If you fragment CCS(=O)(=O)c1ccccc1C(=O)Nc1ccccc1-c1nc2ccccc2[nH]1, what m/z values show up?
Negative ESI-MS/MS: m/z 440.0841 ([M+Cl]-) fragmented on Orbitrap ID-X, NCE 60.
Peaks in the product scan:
Small (≤ 5 %):
93.001
Medium (5–30 %):
63.962; 141.001; 195.011
Large (> 30 %):
208.087; 234.066
